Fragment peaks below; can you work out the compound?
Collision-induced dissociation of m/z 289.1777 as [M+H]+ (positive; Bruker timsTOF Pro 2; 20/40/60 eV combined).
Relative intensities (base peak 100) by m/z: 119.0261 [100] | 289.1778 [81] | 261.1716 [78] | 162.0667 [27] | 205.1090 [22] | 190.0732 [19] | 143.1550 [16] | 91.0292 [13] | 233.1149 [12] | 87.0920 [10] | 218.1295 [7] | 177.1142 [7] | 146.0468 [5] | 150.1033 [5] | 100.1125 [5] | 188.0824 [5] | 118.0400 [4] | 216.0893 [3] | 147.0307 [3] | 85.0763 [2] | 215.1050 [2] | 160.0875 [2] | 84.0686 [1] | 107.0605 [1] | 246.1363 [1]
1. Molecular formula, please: C14H20N6O
2. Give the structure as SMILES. CCC(C)N1CCN(C(=O)c2ccc3[nH]nnc3n2)CC1
